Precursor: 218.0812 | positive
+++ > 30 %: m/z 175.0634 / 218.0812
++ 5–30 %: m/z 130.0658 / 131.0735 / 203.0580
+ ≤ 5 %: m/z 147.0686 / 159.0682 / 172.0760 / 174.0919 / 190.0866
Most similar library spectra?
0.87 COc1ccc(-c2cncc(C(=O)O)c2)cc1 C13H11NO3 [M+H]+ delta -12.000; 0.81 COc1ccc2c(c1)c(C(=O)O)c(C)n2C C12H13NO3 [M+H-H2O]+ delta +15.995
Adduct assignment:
[M+H]+
Neutral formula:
C12H11NO3
Report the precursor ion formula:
C12H12NO3+
Best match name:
6-methoxy-2-methylquinoline-4-carboxylic acid
Propose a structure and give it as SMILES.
c1c(C)nc2ccc(OC)cc2c1C(=O)O
MS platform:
Orbitrap ID-X
CE:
merged NCE 20/45/60
